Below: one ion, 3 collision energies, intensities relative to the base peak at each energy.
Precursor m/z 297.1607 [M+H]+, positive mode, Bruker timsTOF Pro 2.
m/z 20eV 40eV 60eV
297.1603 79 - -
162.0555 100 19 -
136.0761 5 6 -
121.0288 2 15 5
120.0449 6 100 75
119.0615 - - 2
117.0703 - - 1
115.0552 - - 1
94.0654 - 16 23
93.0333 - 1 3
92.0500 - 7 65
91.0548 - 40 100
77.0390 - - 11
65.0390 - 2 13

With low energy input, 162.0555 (C9H8NO2+) is the prominent product ion; with high energy input, 91.0548 (C7H7+) is.
What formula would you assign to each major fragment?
162.0555 C9H8NO2+; 120.0449 C7H6NO+; 94.0654 C6H8N+; 92.0500 C6H6N+; 91.0548 C7H7+; 77.0390 C6H5+
Elemental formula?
C18H20N2O2
Which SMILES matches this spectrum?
CC(=O)Nc1ccc(C(=O)NCCCc2ccccc2)cc1
